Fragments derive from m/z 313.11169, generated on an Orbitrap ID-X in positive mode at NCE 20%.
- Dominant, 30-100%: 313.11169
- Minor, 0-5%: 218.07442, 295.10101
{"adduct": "[M+H]+", "neutral_mass": "312.1045", "formula": "C16H16N4OS", "groups": "amide, pyridine, thiophene, pyrazole", "smiles": "Cn1nc(-c2ccncc2)cc1CNC(=O)Cc1cccs1"}
